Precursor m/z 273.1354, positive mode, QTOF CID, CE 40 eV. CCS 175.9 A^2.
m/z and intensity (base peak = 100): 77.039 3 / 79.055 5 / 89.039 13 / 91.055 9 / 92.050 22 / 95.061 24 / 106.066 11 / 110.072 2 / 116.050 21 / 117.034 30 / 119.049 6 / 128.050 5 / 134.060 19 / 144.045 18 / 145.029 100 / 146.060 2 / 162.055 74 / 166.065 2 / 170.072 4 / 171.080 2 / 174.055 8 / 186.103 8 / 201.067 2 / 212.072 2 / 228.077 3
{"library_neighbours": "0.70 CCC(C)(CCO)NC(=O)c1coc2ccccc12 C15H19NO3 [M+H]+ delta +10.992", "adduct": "[M+H]+", "formula": "C14H16N4O2", "fragments": "162.055 C9H8NO2+; 145.029 C9H5O2+; 117.034 C8H5O+", "smiles": "n1cc(NC(=O)c2cccc(C(N)=O)c2C)c(CC)[nH]1"}
